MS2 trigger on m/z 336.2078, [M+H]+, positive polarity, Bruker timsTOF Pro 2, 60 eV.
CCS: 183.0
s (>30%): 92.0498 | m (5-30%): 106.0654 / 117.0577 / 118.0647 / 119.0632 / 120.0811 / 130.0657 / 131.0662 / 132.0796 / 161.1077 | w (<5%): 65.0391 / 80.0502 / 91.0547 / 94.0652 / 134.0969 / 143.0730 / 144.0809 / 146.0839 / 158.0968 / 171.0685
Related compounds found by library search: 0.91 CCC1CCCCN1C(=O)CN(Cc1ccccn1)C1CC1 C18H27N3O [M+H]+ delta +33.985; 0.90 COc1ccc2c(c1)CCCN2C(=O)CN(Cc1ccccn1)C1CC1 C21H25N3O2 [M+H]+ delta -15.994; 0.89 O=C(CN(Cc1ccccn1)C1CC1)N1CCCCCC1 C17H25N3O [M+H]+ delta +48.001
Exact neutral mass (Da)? 335.1998
Composition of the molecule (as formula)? C21H25N3O
Proposed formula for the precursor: C21H26N3O+
Candidate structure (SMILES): CC1CCc2ccccc2N1C(=O)CN(Cc1ccccn1)C1CC1
